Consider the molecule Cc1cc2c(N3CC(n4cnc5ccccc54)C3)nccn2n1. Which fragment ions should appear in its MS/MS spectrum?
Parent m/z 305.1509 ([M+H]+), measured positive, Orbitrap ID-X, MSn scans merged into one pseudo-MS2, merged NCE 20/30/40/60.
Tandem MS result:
105.045: 7, 119.060: 6 [C7H7N2+], 120.056: 7 [C6H6N3+], 145.076: 11 [C9H9N2+], 146.071: 11 [C8H8N3+], 150.066: 21, 187.098: 100 [C10H11N4+], 305.150: 28 [C17H17N6+]
